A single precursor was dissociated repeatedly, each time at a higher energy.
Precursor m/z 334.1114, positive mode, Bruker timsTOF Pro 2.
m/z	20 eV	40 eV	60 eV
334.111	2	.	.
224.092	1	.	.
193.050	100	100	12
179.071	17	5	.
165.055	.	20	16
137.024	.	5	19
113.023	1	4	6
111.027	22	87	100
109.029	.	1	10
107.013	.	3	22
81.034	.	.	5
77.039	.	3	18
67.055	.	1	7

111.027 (C6H7S+) becomes the base peak at high energy, while 193.050 (C10H9O4+) holds that role at low energy.
- Adduct: [M+H]+
- Fragment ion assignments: 193.050 C10H9O4+; 179.071 C10H11O3+; 165.055 C9H9O3+; 137.024 C7H5O3+; 111.027 C6H7S+; 107.013 C6H3O2+; 77.039 C6H5+
- Formula: C17H19NO4S
- SMILES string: CN(Cc1sccc1C)C(=O)c1cc(OC)c2c(c1)OCCO2
- Structure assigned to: 8-methoxy-N-methyl-N-[(3-methylthiophen-2-yl)methyl]-2,3-dihydro-1,4-benzodioxine-6-carboxamide
